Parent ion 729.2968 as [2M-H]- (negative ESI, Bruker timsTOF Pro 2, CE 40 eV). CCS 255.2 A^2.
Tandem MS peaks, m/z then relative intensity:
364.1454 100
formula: C16H23N5O3S
precursor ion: C32H45N10O6S2-
